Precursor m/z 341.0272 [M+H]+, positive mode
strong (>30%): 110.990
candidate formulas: C15H14Cl2N2OS (-1.4 ppm), C9H13Cl2F3N2O4 (-1.5 ppm), C10H14Cl2F4N2S (+2.5 ppm), C16H9ClN4OS (+4.0 ppm); 66 CHNOPSFCl formulas within 5 ppm
formula: C15H14Cl2N2OS
fragments: 110.990 C5H3OS+
smiles: c1csc(C(=O)N2CCN(c3ccc(Cl)c(Cl)c3)CC2)c1
instrument: Orbitrap ID-X
collision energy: NCE 30
